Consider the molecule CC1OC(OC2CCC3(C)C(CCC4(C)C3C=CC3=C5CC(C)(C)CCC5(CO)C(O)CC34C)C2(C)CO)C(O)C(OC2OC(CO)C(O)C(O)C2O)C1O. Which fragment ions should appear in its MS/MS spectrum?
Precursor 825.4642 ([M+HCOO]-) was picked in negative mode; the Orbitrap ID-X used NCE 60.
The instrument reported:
strong (>30%): 59.0136 [C2H3O2-] 71.0136 [C3H3O2-] 85.0293 [C4H5O2-] 101.0243 [C4H5O3-]
medium (5-30%): 73.0293 [C3H5O2-] 83.0137 [C4H3O2-] 87.0086 [C3H3O3-] 89.0243 [C3H5O3-] 97.0295 [C5H5O2-] 99.0087 [C4H3O3-] 99.0451 [C5H7O2-] 109.0295 [C6H5O2-] 113.0244 [C5H5O3-] 127.0401 [C6H7O3-] 145.0506 [C6H9O4-]
weak (<5%): 55.0187 [C3H3O-] 57.0343 [C3H5O-] 69.0344 [C4H5O-] 81.0344 [C5H5O-] 95.0138 [C5H3O2-]
